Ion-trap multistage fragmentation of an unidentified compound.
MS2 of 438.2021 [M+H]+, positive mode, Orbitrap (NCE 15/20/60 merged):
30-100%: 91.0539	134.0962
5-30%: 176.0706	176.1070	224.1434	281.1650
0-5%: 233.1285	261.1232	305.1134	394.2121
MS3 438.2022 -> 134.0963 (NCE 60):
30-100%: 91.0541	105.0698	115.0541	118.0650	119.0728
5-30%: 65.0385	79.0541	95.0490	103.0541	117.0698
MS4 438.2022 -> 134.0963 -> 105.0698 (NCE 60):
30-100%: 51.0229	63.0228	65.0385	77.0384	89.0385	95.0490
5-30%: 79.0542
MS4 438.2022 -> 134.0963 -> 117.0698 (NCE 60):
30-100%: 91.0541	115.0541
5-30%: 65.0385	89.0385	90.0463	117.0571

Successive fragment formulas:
C24H28N3O5+ -(C15H16N2O5)-> C9H12N+ -(CH3N)-> C8H9+
C24H28N3O5+ -(C15H16N2O5)-> C9H12N+ -(H3N)-> C9H9+
1. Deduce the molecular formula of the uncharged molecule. C24H27N3O5
2. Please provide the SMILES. O=C(NCC(=O)N1CCc2ccccc2C1)C1CC(O)CN1C(=O)OCc1ccccc1
